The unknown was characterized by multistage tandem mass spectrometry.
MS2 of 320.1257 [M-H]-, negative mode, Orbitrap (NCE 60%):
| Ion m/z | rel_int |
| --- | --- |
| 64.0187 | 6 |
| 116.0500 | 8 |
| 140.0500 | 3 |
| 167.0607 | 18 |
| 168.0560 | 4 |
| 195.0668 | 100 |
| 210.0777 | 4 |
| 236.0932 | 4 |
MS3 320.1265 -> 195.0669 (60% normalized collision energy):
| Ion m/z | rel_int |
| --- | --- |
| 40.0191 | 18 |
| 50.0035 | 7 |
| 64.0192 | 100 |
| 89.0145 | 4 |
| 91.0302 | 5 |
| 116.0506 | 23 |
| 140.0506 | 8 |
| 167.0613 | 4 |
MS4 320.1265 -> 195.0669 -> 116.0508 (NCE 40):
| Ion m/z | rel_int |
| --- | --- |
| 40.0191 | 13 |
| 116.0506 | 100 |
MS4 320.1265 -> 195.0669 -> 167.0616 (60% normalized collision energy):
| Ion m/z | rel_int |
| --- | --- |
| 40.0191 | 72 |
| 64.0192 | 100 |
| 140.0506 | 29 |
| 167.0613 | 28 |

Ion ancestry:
C16H14N7O- -(C5H7N3O)-> C11H7N4- -(N2)-> C11H7N2-
Predicted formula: C16H15N7O. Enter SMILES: OCCn1cc(Nc2ccc3nnc(-c4ccccc4)n3n2)cn1.
